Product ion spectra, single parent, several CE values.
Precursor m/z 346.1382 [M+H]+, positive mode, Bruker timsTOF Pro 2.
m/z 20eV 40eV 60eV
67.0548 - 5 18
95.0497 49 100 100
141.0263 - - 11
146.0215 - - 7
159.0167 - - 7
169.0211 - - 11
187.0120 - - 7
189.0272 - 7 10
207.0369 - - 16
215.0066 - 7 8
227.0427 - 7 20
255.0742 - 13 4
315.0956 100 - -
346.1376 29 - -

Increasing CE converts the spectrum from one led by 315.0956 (C14H14F3N2O3+) to one led by 95.0497 (C6H7O+).
formula	C15H18F3N3O3
smiles	CNC(=O)C1CCCC1Nc1nc(C(F)(F)F)ccc1C(=O)OC
